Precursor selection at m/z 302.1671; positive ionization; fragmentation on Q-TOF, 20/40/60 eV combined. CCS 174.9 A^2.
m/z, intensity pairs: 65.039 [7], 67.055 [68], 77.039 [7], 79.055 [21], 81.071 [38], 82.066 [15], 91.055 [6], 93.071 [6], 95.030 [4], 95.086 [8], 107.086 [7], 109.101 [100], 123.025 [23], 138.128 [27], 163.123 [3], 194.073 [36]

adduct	[M+H]+
neutral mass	301.1590
precursor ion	C17H21FN3O+
fragments	194.073 C9H9FN3O+; 138.128 C9H16N+; 109.101 C8H13+; 81.071 C6H9+; 67.055 C5H7+
diagnostic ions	77.039 = phenyl
formula	C17H20FN3O
rdbe	9
groups	secondary amine, benzene ring, aryl fluoride
smiles	n1oc(-c2ccccc2F)nc1CNC(C)C1CC1C1CC1
